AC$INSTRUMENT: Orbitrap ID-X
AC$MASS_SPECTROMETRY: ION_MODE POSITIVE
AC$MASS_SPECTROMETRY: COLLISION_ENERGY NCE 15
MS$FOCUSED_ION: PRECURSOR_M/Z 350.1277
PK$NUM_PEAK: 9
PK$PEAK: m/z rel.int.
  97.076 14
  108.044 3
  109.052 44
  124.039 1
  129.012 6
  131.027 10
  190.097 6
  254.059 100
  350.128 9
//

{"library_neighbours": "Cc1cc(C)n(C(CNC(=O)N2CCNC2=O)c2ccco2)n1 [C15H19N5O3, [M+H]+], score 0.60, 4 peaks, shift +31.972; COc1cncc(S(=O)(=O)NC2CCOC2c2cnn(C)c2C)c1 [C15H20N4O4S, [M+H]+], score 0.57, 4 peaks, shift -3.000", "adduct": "[M+H]+", "neutral_mass": "349.1209", "formula": "C15H19N5O3S", "fragments": "254.059 C10H12N3O3S+, 109.052 C6H7NO+, 97.076 C5H9N2+", "groups": "sulfonamide, furan, imidazole, pyrazole", "smiles": "Cc1cc(C)n(C(CNS(=O)(=O)c2cn(C)cn2)c2ccco2)n1"}
